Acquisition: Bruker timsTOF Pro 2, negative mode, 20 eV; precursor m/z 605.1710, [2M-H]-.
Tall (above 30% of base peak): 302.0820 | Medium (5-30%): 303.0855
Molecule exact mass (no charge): 303.0889
Top-ranked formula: C11H17N3O5S
What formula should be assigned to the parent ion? C22H33N6O10S2-
